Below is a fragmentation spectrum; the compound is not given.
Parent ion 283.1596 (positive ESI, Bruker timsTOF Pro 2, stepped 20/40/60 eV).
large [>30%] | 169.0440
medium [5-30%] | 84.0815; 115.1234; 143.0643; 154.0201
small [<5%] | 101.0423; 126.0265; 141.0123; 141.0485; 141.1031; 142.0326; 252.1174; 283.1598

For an [M+H]+ ion, the uncharged species has mass 283.1596 - 1.0073 = 282.1523 Da.
Formula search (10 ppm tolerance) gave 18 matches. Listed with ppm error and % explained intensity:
C10H23FN4O2S -0.9 ppm, 33%
C11H27N2O2PS -2.7 ppm, 33%
C13H22N4OS +3.2 ppm, 98%
The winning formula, C13H22N4OS, shows a +3.2 ppm deviation and RDBE 5.
Going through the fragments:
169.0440 C7H9N2OS+, loss of C6H14N2
154.0201 C6H6N2OS+, loss of C7H17N2
143.0643 C6H11N2S+, loss of C7H12N2O
126.0265 C5H6N2S+, loss of C8H17N2O
115.1234 C6H15N2+, loss of C7H8N2OS
84.0815 C5H10N+, loss of C8H13N3OS
Structure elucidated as CCc1nc(NC(=O)N2CCCC2CNC)sc1C; its formula is C13H22N4OS.
FYI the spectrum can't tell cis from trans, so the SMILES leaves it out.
